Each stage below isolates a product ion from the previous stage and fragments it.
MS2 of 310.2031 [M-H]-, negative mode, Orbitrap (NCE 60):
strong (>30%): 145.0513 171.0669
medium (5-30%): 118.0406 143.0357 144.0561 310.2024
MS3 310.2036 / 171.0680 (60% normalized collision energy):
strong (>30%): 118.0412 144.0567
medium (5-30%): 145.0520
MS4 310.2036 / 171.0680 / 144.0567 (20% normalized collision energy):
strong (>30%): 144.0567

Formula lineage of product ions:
C18H24N5-, minus C9H17N gives C9H7N4-, minus CHN gives C8H6N3-
{"formula": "C18H25N5", "smiles": "c1cc2c(NC3CCN(CC4CCCC4)CC3)ncnc2cn1"}
